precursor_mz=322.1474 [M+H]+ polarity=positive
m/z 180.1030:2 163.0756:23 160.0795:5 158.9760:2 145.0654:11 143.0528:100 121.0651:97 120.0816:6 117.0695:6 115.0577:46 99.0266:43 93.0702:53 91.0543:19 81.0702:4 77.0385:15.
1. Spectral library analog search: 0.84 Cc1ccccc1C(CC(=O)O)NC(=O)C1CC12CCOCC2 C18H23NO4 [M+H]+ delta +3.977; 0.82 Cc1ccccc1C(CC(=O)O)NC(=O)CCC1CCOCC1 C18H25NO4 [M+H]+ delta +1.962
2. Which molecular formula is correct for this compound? C17H23NO3S
3. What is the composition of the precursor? C17H24NO3S+
4. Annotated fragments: 143.0528 C7H11OS+; 121.0651 C8H9O+; 115.0577 C6H11S+; 99.0266 C5H7S+; 93.0702 C7H9+
5. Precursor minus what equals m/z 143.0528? C10H13NO2
6. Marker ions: 91.0543 = benzyl/tropylium; 77.0385 = phenyl
7. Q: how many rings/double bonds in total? 7
8. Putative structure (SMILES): Cc1ccccc1C(CC(=O)O)NC(=O)CC1CCSCC1
9. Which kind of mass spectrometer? Bruker timsTOF Pro 2
10. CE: stepped 20/40/60 eV
11. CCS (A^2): 178.1
